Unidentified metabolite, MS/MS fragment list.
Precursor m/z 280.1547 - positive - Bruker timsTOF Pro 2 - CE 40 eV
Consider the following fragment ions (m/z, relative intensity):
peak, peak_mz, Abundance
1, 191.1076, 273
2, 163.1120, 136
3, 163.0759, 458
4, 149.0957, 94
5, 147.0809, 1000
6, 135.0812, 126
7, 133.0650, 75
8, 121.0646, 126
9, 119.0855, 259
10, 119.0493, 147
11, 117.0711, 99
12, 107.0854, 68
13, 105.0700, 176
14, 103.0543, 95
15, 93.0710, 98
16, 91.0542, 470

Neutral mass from [M+H]+: 280.1547 - 1.0073 = 279.1474 Da.
Within 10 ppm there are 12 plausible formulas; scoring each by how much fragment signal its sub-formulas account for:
C15H21NO4 +1.3 ppm, 100%
C16H17N5 -3.5 ppm, 77%
C8H18FN7O3 +6.8 ppm, 73%
C13H18FN5O -7.6 ppm, 100%
Candidate C15H21NO4 preferred (+1.3 ppm, RDBE 6); candidates such as C13H18FN5O achieve the same coverage only with more heteroatom kinds.
Consistent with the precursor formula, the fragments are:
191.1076 C12H15O2+, loss of C3H7NO2
163.0759 C10H11O2+, loss of C5H11NO2
147.0809 C10H11O+, loss of C5H11NO3
119.0855 C9H11+, loss of C6H11NO4
119.0493 C8H7O+, loss of C7H15NO3
105.0700 C8H9+, loss of C7H13NO4
91.0542 C7H7+, loss of C8H15NO4; benzyl/tropylium
Fragment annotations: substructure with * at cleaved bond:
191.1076 *Cc1cc2c(cc1OCC)CC(C)O2
147.0809 *Cc1cc2c(cc1*)CC(C)O2
Conclusion: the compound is CCOc1cc2c(cc1CN(C)CC(=O)O)OC(C)C2, formula C15H21NO4.
